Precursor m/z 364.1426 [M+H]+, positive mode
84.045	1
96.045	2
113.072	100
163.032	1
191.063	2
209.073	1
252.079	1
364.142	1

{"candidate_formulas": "C18H22ClN3O3 (+1.0 ppm), C12H25F3N3O2PS (-1.1 ppm), C12H26FNO8S (-2.7 ppm), C21H18FN3O2 (-8.2 ppm), C10H23ClFN5O6 (+8.9 ppm); 86 CHNOPSFCl formulas within 10 ppm", "formula": "C18H22ClN3O3", "fragments": "113.072 C5H9N2O+", "rdbe": "9", "smiles": "Cc1cc(CNC(=O)NCC2(c3ccc(Cl)cc3)CCOCC2)no1", "instrument": "Bruker timsTOF Pro 2", "collision_energy": "20 eV", "ccs": "179.5"}
